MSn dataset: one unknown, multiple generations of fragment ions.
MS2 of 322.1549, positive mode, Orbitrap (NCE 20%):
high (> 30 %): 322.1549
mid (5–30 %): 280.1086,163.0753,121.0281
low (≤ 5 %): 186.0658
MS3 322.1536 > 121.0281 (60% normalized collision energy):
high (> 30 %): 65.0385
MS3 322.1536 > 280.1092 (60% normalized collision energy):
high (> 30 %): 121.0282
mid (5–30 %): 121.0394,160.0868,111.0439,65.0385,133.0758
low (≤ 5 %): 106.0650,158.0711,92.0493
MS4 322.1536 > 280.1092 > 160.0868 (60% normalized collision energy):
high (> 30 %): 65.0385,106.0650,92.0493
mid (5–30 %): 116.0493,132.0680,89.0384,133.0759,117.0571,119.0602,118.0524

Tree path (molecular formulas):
C19H20N3O2+ -(C12H15N3)-> C7H5O2+
C19H20N3O2+ -(C3H6)-> C16H14N3O2+ -(C7H4O2)-> C9H10N3+
ADDUCT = [M+H]+
FORMULA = C19H19N3O2
SMILES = CC(C)Oc1ccc(C(=O)Nc2cccc(-c3ccn[nH]3)c2)cc1
